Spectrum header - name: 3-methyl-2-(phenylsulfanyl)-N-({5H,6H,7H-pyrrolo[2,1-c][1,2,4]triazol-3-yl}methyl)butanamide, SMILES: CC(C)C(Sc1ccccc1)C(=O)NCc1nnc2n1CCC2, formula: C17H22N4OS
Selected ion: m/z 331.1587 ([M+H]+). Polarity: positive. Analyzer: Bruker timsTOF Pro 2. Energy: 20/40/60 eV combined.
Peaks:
ABUNDANT (>30%): 110.072	122.072	139.099	331.160. LESS ABUNDANT (5-30%): 123.027	137.083	165.074	207.125. LOW ABUNDANCE (<5%): 68.050	109.011	163.058	164.118.
Ion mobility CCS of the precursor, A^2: 175.0
